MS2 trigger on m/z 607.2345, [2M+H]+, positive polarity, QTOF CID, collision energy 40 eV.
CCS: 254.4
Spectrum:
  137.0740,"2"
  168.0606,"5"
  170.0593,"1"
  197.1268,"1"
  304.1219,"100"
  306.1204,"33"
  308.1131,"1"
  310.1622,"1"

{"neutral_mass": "303.1138", "formula": "C16H18ClN3O", "fragments": "304.1219 C16H19ClN3O+", "name": "1-(8-chloro-1,2,3,4-tetrahydroisoquinolin-2-yl)-2-(3,5-dimethyl-1H-pyrazol-4-yl)ethan-1-one", "smiles": "Cc1n[nH]c(C)c1CC(=O)N1CCc2cccc(Cl)c2C1"}
